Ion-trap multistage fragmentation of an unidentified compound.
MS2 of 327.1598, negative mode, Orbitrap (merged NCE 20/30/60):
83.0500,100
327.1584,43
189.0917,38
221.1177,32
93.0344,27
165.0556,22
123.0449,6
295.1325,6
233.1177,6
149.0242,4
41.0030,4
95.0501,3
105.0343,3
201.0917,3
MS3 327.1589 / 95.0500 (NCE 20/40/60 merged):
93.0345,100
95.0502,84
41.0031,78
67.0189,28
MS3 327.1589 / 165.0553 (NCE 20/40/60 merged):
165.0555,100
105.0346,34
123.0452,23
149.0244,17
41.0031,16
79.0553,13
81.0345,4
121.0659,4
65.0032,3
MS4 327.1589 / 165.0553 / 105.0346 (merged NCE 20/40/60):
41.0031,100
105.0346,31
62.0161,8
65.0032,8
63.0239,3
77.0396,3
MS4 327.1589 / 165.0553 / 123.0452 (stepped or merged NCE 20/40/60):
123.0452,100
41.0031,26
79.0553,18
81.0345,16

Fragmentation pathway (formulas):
C20H23O4-, minus C14H16O3 gives C6H7O-
Adduct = [M-H]-
Formula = C20H24O4
Class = Diarylheptanoids / Linear diarylheptanoids
Smiles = COC(CCc1ccc(O)cc1)CC(=O)CCc1ccc(O)cc1
